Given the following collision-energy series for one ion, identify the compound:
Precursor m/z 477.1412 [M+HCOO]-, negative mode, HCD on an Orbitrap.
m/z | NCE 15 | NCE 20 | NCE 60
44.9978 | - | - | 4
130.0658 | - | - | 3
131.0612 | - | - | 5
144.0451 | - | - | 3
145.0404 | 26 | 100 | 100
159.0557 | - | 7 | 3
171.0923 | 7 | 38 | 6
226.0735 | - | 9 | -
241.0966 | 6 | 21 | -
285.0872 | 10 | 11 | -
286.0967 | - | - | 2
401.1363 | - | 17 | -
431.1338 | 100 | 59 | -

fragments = 285.0872 C15H13N2O4-; 241.0966 C14H13N2O2-; 171.0923 C11H11N2-; 145.0404 C8H5N2O-
formula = C23H20N4O5
class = Carboxylic acids and derivatives / Amino acids, peptides, and analogues
name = Tryptoquivaline G
smiles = c1ccc2c(c1)N1C(=O)C(C)(C)N(O)C1C21CC(n2cnc3ccccc3c2=O)C(=O)O1
